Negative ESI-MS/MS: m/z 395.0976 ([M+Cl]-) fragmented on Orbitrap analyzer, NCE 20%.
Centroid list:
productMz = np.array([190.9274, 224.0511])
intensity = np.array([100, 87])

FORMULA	C19H18F2N2O3
SMILES	COc1ccc(N2CC(C(=O)NCc3cc(F)cc(F)c3)CC2=O)cc1
